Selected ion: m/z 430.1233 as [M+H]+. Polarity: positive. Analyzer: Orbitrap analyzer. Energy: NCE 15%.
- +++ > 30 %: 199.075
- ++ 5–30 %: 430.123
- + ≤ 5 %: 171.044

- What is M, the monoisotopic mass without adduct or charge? 429.1159
- PRECURSOR_FORMULA: C21H21FN3O4S+
- Assign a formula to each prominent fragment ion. 199.075 C13H11O2+
- What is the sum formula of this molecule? C21H20FN3O4S
- What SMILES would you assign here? CCOc1ccc2ccccc2c1C(=O)Nc1cc2c(cc1F)N(C)S(=O)(=O)N2C
